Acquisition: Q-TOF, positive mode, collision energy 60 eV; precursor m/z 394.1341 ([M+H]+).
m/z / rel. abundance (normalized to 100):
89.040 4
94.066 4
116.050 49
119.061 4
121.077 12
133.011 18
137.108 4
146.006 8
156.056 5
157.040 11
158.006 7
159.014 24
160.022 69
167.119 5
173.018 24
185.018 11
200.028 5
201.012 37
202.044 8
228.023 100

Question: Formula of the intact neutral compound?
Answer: C20H19N5O2S
Question: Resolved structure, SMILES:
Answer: CCn1nccc1C1OCCC1C(=O)Nc1nc(-c2ccc(C#N)cc2)cs1
